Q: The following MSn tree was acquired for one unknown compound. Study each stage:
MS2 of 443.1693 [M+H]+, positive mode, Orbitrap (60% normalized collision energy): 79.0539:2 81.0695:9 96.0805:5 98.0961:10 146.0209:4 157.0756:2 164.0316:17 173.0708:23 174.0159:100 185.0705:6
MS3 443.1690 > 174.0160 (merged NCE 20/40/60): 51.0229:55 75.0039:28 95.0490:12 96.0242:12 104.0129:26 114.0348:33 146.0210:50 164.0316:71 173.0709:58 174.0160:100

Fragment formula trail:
C23H22F3N4O2+ -(C16H19N3O)-> C7H3F3NO+
What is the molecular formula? C23H21F3N4O2
Annotated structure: O=C(c1ccc(C(F)(F)F)nc1)N1CCC(Cn2nc(-c3ccccc3)ccc2=O)CC1
